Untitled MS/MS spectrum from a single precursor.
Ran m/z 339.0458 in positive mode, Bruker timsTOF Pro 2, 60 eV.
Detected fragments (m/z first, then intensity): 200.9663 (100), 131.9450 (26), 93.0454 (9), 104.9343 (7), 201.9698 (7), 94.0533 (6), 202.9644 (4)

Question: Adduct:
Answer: [M+H]+
Question: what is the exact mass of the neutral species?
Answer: 338.0378
Question: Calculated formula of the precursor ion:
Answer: C13H16BrN4O2+
Question: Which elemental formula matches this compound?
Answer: C13H15BrN4O2
Question: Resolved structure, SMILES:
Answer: COc1ccc(N(C)C(=O)c2nn(C)c(C)c2Br)nc1
